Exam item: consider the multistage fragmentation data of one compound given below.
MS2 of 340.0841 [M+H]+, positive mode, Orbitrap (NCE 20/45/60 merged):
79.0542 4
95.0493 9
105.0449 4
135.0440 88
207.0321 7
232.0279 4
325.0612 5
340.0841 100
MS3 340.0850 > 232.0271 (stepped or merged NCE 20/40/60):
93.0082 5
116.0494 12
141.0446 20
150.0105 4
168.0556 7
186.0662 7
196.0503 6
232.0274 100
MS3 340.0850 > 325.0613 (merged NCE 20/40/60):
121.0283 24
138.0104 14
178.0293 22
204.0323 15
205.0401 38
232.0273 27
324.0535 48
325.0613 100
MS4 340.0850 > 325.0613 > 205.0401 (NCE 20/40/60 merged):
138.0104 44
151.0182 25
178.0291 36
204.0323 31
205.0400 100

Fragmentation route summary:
C18H15ClN3O2+ -(C7H8O)-> C11H7ClN3O+
C18H15ClN3O2+ -(CH3)-> C17H12ClN3O2+
1. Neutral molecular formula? C18H14ClN3O2
2. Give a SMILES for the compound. c1cc(Cl)ccc1-c1ncc(NC(=O)c2ccccc2OC)cn1
